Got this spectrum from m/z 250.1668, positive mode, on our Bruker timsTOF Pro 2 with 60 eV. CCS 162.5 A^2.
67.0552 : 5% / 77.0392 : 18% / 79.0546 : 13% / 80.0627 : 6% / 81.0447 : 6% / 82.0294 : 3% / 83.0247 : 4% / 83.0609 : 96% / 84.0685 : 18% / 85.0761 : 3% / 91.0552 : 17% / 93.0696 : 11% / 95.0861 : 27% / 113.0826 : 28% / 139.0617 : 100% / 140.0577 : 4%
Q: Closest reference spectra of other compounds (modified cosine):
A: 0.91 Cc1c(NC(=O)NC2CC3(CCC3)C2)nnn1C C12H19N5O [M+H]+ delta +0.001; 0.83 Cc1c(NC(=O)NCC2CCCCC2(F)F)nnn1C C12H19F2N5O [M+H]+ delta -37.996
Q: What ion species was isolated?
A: [M+H]+
Q: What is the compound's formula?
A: C12H19N5O
Q: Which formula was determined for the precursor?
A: C12H20N5O+
Q: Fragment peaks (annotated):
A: 139.0617 C5H7N4O+; 113.0826 C4H9N4+; 83.0609 C4H7N2+
Q: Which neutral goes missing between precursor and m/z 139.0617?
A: C7H13N
Q: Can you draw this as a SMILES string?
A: Cc1c(NC(=O)NCC2CC=CCC2)nnn1C
